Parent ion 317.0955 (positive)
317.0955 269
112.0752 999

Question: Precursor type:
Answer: [M+H]+
Question: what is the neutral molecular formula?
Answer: C16H16N2O3S
Question: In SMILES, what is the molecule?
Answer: O=C1CCCN1CCN1c2cccc3cccc(c23)S1(=O)=O
Question: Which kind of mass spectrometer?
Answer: Orbitrap ID-X
Question: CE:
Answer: NCE 20%
